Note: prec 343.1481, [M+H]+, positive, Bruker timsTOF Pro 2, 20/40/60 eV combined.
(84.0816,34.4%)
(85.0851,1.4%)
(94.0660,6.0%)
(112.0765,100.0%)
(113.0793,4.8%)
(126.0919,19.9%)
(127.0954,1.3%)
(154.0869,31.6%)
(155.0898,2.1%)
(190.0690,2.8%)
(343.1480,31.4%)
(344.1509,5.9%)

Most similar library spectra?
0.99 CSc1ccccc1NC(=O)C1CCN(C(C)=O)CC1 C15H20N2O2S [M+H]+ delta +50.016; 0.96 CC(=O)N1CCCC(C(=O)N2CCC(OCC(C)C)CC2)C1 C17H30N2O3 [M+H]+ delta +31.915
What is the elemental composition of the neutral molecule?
C19H22N2O2S
Fragment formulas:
154.0869 C8H12NO2+; 126.0919 C7H12NO+; 112.0765 C6H10NO+; 94.0660 C6H8N+; 84.0816 C5H10N+
SMILES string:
CC(=O)N1CCC(C(=O)Nc2cccc(-c3sccc3C)c2)CC1
What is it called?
1-acetyl-N-[3-(3-methylthiophen-2-yl)phenyl]piperidine-4-carboxamide
